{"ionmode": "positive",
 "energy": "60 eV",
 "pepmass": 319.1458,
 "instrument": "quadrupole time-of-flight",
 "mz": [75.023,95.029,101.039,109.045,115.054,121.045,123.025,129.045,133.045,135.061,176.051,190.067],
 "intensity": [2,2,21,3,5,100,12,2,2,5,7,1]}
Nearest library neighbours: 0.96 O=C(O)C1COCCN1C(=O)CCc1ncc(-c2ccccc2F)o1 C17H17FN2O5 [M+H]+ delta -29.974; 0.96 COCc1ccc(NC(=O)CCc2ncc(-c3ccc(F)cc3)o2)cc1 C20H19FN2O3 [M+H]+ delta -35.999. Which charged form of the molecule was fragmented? [M+H]+. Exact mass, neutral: 318.1380. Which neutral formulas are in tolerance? C18H23O3P (+0.1 ppm), C19H23ClO2 (-0.4 ppm), C17H19FN2O3 (+1.7 ppm), C12H25F2O5P (-7.1 ppm), C13H25ClF2O4 (-7.6 ppm); 45 CHNOPSFCl formulas within 10 ppm. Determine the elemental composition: C17H19FN2O3. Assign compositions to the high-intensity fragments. 176.051 C10H7FNO+; 109.045 C7H6F+. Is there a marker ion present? 109.045 = fluorobenzyl. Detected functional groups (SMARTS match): amide; benzene ring; aryl fluoride. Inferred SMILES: O=C(CCc1ncc(-c2ccccc2F)o1)NCC1CCOC1.
